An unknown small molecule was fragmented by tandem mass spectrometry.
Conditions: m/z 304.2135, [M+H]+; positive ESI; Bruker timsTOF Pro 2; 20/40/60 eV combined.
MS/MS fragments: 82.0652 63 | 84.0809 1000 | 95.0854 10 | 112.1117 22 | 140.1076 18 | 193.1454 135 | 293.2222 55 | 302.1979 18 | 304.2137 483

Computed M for [M+H]+: 304.2135 - 1.0073 = 303.2062
Elemental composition C16H25N5O (+1.0 ppm, RDBE 7), picked from 8 formulas within 10 ppm.
Peak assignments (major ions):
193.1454 C10H17N4+, loss of C6H9NO
84.0809 C5H10N+, loss of C11H16N4O; tetrahydropyridinium (piperidine type)
82.0652 C5H8N+, loss of C11H18N4O
Which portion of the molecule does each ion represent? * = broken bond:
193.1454 *N1CCC(c2nnc3n2CCC3)CC1
84.0809 *C1CCCN1C
82.0652 *C1CCCN1C
Compound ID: 1-(1-methylpyrrolidine-2-carbonyl)-4-{5H,6H,7H-pyrrolo[2,1-c][1,2,4]triazol-3-yl}piperidine; molecular formula C16H25N5O; SMILES CN1CCCC1C(=O)N1CCC(c2nnc3n2CCC3)CC1
